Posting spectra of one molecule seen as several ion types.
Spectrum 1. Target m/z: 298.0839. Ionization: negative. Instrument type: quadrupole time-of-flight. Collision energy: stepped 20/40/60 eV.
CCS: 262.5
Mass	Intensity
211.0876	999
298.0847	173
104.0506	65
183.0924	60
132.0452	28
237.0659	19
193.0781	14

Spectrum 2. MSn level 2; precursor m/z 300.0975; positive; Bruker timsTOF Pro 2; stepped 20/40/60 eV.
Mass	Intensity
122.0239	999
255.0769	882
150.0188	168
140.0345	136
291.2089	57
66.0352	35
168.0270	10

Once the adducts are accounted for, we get 299.0912 from 298.0839 as [M-H]-; 299.0902 from 300.0975 as [M+H]+.
1. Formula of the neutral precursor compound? C15H13N3O4
2. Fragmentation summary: from the [M-H]- precursor, 211.0876 C13H11N2O-; 183.0924 C12H11N2-; 104.0506 C7H6N-
3. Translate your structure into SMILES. NC(=O)C(NC(=O)c1ccnc(C(=O)O)c1)c1ccccc1
